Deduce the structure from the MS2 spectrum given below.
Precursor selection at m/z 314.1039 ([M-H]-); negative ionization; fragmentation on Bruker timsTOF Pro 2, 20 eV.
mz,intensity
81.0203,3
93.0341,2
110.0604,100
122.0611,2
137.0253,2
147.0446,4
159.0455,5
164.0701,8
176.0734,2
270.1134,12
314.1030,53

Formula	C17H17NO5
Smiles	Cc1oc(CNC(=O)C2COc3ccccc3C2)cc1C(=O)O
